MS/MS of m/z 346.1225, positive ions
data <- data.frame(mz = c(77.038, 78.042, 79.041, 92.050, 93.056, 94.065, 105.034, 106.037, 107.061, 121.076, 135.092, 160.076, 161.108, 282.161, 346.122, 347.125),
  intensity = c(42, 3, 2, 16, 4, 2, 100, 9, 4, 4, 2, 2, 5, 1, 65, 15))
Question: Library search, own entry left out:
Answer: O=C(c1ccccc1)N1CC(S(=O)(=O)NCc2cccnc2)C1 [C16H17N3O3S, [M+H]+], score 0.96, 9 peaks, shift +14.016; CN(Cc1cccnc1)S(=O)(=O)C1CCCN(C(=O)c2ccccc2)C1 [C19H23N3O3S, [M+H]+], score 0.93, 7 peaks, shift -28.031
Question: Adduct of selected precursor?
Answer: [M+H]+
Question: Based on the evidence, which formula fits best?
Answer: C17H19N3O3S
Question: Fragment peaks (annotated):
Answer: 121.076 C7H9N2+, 107.061 C6H7N2+, 105.034 C7H5O+, 92.050 C6H6N+, 77.038 C6H5+
Question: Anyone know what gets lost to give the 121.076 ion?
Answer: C10H11NO3S
Question: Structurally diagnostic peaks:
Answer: 105.034 = benzoyl, 77.038 = phenyl
Question: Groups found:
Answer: amide; sulfonamide; benzene ring; pyridine
Question: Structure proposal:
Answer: CN(Cc1cccnc1)S(=O)(=O)C1CN(C(=O)c2ccccc2)C1
Question: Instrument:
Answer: Bruker timsTOF Pro 2
Question: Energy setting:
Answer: 20/40/60 eV combined
Question: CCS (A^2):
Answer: 175.4
